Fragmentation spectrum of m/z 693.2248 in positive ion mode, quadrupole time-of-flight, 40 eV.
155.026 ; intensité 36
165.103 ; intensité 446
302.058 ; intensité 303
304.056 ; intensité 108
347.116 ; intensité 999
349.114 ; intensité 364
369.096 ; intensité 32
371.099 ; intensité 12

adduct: [2M+H]+
formula: C18H19ClN2O3
groups: amide; methoxy; benzene ring; aryl chloride
smiles: CCNC(=O)c1cccc(NC(=O)Cc2cc(Cl)ccc2OC)c1
name: 3-[2-(5-chloro-2-methoxyphenyl)acetamido]-N-ethylbenzamide
